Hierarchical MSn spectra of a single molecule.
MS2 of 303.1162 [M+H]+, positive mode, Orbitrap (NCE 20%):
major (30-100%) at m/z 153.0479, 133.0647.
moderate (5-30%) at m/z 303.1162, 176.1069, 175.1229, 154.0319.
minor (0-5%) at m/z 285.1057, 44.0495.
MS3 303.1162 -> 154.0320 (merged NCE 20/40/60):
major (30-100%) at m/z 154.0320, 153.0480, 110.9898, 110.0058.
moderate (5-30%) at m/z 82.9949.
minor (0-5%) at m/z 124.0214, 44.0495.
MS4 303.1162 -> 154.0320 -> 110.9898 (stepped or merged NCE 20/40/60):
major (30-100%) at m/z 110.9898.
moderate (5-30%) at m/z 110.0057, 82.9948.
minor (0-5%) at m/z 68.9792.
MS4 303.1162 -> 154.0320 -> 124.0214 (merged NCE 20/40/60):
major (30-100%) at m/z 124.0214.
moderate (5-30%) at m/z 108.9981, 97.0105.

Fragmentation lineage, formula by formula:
C16H19N2O2S+ -(C9H11NO)-> C7H8NOS+ -(C2H5N)-> C5H3OS+
C16H19N2O2S+ -(C9H11NO)-> C7H8NOS+ -(CH2O)-> C6H6NS+
What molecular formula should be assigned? C16H18N2O2S
Structure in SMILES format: C(=O)(NCCNC(=O)c1ccc(CC)cc1)c1cccs1
